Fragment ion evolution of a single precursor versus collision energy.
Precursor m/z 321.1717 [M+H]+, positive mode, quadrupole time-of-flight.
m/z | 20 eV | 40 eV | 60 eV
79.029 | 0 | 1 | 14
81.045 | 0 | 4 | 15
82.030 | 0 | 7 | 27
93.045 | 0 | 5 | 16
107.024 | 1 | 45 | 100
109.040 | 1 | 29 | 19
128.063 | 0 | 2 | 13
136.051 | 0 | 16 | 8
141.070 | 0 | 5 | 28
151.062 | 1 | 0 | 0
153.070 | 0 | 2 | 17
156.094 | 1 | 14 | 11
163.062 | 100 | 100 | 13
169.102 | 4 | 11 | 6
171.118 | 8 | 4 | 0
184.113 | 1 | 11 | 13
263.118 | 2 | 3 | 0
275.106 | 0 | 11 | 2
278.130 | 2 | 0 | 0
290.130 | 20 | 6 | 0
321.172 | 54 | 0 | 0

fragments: 290.130 C18H16N3O+, 275.106 C17H13N3O+, 184.113 C13H14N+, 169.102 C13H13+, 163.062 C7H7N4O+, 156.094 C12H12+, 153.070 C12H9+, 141.070 C11H9+
formula: C19H20N4O
smiles: Cc1cc(C)cc(C2=CCN(c3ncnc4onc(C)c34)CC2)c1
